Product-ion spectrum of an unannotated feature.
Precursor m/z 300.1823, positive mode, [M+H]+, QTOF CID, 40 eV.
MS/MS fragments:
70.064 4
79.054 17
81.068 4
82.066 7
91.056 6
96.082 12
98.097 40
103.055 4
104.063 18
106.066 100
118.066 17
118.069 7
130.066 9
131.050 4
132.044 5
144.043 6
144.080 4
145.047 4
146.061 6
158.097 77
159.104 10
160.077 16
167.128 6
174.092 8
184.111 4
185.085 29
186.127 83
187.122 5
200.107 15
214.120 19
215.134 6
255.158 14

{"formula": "C16H21N5O", "smiles": "C(=O)(C(N)c1ccccc1)N1CCC(Cn2ccnn2)CC1", "name": "2-amino-2-phenyl-1-{4-[(1H-1,2,3-triazol-1-yl)methyl]piperidin-1-yl}ethan-1-one"}
